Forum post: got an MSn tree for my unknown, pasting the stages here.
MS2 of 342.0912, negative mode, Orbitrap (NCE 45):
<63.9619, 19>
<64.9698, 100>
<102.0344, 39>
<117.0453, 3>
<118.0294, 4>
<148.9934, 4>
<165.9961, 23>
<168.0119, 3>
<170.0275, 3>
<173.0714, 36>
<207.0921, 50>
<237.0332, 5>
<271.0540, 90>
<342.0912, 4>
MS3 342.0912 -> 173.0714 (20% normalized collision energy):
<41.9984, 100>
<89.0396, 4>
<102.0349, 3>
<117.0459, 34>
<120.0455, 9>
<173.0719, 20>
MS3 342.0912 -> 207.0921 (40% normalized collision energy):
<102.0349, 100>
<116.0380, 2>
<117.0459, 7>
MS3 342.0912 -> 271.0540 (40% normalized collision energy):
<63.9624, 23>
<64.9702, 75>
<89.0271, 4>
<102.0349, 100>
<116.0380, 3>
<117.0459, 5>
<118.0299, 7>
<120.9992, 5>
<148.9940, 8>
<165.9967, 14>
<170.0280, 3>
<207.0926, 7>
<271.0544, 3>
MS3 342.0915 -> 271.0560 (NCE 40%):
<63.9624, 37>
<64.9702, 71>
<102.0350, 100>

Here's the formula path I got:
C17H16N3O3S- -(C7H7NO2S)-> C10H9N2O-
Q: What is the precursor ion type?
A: [M-H]-
Q: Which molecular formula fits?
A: C17H17N3O3S
Q: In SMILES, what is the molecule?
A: CCc1nnc(-c2cccc(S(=O)(=O)NCc3ccccc3)c2)o1
